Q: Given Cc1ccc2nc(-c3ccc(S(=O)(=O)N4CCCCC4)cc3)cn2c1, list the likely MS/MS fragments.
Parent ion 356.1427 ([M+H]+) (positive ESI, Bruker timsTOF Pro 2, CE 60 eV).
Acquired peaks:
|mz|Intensity|
|:---|:---|
|92.050|10|
|180.081|4|
|181.087|3|
|182.087|6|
|193.077|3|
|206.084|3|
|207.093|48|
|208.100|100|
